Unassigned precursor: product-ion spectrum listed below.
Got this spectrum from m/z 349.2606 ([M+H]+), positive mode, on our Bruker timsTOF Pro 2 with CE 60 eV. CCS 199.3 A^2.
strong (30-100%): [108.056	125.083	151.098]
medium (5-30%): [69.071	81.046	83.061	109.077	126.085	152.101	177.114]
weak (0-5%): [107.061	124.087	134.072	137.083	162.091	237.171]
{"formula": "C19H32N4O2", "smiles": "Cc1cnc(NC2CC(C)OC(C)C2)nc1NC1CC(C)OC(C)C1", "name": "N2,N4-bis(2,6-dimethyloxan-4-yl)-5-methylpyrimidine-2,4-diamine"}
